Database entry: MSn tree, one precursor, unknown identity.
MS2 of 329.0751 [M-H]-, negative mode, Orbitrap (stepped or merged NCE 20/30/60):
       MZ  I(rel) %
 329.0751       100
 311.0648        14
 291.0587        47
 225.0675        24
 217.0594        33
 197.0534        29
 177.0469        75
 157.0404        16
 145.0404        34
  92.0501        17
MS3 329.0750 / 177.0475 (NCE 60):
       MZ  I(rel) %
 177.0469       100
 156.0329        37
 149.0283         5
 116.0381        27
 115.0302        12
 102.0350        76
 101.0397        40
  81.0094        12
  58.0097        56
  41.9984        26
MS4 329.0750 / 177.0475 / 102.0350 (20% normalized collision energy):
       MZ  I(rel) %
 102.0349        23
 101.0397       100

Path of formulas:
C14H12F3N2O4-, minus C5H6F2O3 gives C9H6FN2O-, minus C2H2FNO gives C7H4N-
Formula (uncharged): C14H13F3N2O4. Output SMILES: O=C(NCC(F)(F)F)c1ccccc1NC(=O)C1CC1C(=O)O.
